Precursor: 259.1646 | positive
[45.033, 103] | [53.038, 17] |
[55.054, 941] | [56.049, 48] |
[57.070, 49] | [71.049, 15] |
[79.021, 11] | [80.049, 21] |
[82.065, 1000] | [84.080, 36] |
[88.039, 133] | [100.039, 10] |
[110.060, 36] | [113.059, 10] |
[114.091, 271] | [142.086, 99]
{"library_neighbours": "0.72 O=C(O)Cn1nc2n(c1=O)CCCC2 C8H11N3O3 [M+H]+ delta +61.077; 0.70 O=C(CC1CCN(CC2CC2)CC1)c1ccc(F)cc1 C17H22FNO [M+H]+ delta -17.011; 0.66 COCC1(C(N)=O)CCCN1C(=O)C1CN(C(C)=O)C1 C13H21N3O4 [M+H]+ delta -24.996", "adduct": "[M+H]+", "formula": "C12H22N2O4", "precursor_ion": "C12H23N2O4+", "fragments": "114.091 C6H12NO+, 88.039 C3H6NO2+, 82.065 C5H8N+, 55.054 C4H7+, 45.033 C2H5O+", "groups": "ester, methoxy, primary amine, carbamate, piperidine", "smiles": "COC(=O)C1CC(N)CCN1C(=O)OC(C)(C)C", "name": "1-tert-Butyl 2-methyl 4-aminopiperidine-1,2-dicarboxylate", "instrument": "Orbitrap ID-X", "collision_energy": "NCE 60%"}
